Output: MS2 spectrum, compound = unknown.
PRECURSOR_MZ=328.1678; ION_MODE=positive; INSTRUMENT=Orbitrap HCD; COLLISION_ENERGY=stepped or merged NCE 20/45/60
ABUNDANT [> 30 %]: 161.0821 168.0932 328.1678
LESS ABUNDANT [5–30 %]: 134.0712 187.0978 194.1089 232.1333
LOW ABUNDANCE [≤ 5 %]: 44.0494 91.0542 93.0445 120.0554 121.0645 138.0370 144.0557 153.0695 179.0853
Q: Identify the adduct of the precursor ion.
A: [M+H]+
Q: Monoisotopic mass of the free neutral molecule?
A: 327.1608
Q: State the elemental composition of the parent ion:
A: C16H19FN7+
Q: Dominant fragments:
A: 194.1089 C10H13FN3+; 168.0932 C8H11FN3+; 161.0821 C8H9N4+
Q: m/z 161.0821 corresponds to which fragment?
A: C8H9N4+
Q: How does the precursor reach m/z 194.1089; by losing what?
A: C6H6N4
Q: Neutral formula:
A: C16H18FN7
Q: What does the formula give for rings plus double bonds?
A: 11
Q: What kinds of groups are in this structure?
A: aniline nitrogen, piperazine, pyrimidine, aryl fluoride
Q: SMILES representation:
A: CCc1ncnc(N2CCN(c3ncnc4cc[nH]c34)CC2)c1F
